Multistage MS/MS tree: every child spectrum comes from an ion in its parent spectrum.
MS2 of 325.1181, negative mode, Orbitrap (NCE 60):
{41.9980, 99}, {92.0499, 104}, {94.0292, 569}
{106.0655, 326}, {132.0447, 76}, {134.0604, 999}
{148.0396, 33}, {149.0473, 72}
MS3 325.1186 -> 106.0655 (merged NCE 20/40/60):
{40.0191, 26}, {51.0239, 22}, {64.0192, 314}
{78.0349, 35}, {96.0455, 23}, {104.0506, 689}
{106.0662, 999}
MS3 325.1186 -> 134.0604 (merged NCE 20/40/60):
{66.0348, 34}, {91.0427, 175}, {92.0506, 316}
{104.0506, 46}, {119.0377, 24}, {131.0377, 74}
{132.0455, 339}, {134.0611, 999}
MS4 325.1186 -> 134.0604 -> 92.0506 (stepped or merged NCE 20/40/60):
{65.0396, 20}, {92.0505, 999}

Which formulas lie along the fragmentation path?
C18H17N2O4- -(C11H9NO4)-> C7H8N-
C18H17N2O4- -(C10H9NO3)-> C8H8NO- -(C2H2O)-> C6H6N-
adduct: [M-H]-
formula: C18H18N2O4
smiles: c1(C(=O)Nc2ccc(C(C)=O)cc2)c(OC)cc(=O)n2c1CCC2
